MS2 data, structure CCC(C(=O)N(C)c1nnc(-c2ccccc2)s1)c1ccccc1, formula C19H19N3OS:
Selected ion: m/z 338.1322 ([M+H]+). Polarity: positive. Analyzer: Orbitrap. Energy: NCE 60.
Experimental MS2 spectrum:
ms2 <- data.frame(Mz = c(57.044, 62.006, 74.005, 89.016, 91.054, 103.041, 104.049, 119.060, 119.085, 133.076, 136.021, 161.016, 192.059),
  height = c(3, 42, 7, 46, 79, 2, 6, 4, 6, 4, 4, 6, 100),
  label = c(NA, NA, NA, NA, "C7H7+", NA, NA, NA, "C9H11+", NA, NA, "C8H5N2S+", "C9H10N3S+"))
